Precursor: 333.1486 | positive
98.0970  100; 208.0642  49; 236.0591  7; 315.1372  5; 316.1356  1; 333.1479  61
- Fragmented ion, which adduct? [M+H]+
- Molecular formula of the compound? C17H21ClN4O
- IHD? 9
- Which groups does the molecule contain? amide; secondary amine; benzene ring; pyrazole; aryl chloride
- Please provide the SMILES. Cc1cc(NC(=O)C2CCCCCN2)nn1-c1cccc(Cl)c1
- Instrument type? Bruker timsTOF Pro 2
- CE: 20 eV
- CCS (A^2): 181.4
